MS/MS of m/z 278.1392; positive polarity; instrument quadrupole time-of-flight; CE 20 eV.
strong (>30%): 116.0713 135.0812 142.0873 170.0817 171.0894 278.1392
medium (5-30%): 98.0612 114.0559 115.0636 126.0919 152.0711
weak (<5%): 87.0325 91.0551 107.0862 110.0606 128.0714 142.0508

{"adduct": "[M+H]+", "precursor_ion": "C15H20NO4+", "fragments": "171.0894 C8H13NO3+; 135.0812 C9H11O+; 116.0713 C5H10NO2+", "formula": "C15H19NO4", "smiles": "Cc1cccc(OC(C)C(=O)N2CCC(C(=O)O)C2)c1"}
